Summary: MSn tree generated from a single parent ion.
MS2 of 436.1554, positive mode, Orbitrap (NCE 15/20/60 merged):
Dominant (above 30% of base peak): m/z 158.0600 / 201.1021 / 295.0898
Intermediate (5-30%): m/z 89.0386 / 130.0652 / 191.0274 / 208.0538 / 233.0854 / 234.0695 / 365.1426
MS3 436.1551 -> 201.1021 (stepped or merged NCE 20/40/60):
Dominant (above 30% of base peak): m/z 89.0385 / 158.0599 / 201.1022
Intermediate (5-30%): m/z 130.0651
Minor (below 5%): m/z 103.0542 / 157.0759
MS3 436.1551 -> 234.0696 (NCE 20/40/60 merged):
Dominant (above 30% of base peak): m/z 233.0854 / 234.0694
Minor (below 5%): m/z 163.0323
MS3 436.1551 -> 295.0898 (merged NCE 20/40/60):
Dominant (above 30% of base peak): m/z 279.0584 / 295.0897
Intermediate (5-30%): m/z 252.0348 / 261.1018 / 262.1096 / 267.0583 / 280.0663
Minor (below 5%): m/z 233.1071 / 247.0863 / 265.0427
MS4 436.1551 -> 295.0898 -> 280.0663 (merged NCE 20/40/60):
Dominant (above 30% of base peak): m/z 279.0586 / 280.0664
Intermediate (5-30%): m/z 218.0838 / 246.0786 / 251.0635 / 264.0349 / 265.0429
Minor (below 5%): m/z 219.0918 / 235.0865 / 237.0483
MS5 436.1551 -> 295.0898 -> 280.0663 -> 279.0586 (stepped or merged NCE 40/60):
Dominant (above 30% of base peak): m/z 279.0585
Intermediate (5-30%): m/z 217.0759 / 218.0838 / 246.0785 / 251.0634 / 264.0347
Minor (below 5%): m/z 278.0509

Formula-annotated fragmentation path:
C21H22N7O2S+ -(C9H9N5OS)-> C12H13N2O+
1. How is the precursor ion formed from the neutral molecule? [M+H]+
2. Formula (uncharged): C21H21N7O2S
3. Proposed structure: Cn1c(C(=O)NCCNC(=O)c2c(-n3cnnn3)sc3c2CCC3)cc2ccccc21
